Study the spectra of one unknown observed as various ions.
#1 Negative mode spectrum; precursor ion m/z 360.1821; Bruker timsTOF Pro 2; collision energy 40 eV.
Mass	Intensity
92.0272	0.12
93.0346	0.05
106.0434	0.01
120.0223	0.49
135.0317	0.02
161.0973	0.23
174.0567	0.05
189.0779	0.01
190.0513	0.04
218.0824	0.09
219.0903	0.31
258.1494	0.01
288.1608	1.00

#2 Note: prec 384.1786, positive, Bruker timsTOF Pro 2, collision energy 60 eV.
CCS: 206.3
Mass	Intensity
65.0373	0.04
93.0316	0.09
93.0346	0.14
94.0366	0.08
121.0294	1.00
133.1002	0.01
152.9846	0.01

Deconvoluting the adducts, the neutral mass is 361.1894 from 360.1821 as [M-H]-; 361.1894 from 384.1786 as [M+Na]+.
{"formula": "C20H27NO5", "fragments": "from the [M+Na]+ precursor, 121.0294 C7H5O2+; 93.0346 C6H5O+; 93.0316 C4H6NaO+", "smiles": "O=C(O)CCN(C(=O)c1ccc(OC2CCCC2)cc1)C1CCOCC1"}
